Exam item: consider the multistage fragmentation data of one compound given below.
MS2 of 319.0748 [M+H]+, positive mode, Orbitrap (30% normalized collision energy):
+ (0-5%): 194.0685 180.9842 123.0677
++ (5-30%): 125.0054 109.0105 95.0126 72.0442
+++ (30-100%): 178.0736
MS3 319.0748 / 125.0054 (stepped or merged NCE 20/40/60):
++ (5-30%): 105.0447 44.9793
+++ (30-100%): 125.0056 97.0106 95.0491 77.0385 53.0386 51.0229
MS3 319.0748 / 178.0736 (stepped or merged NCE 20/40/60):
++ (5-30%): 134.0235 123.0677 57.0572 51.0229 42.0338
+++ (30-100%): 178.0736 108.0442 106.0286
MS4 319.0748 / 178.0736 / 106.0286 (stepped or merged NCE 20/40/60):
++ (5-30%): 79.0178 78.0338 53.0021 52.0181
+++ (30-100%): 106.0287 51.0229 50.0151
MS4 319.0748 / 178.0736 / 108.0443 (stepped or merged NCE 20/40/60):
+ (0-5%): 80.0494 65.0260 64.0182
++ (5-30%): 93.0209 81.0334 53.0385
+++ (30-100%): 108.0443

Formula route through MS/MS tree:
C15H15N2O4S+, minus C9H10N2O3 gives C6H5OS+
C15H15N2O4S+, minus C6H5O2S gives C9H10N2O2+, minus C3H6NO gives C6H4NO+
C15H15N2O4S+, minus C6H5O2S gives C9H10N2O2+, minus C3H4NO gives C6H6NO+
Q: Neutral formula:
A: C15H14N2O4S
Q: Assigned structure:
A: CN(C)c1oc(-c2ccco2)nc1S(=O)(=O)c1ccccc1
